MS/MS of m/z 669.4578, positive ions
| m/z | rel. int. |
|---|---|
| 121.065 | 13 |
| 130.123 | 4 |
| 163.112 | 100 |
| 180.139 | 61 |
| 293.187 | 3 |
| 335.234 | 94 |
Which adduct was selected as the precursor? [2M+H]+
Which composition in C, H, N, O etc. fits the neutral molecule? C19H30N2O3
What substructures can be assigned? alcohol, urea, benzene ring
Structure, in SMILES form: CC(C)Oc1ccc(CCNC(=O)NC2CCC(CO)CC2)cc1
Which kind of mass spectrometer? Bruker timsTOF Pro 2
Collision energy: 40 eV
CCS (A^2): 270.8
